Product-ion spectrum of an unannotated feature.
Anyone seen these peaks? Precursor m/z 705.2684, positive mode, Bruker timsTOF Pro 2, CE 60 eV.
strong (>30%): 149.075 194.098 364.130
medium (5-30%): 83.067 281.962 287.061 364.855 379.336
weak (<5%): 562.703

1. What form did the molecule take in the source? [2M+Na]+
2. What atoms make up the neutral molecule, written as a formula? C16H16FN7O
3. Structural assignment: Cc1nc(C(=O)N2CCCC2c2cccc(F)c2)nn1-c1nnc[nH]1
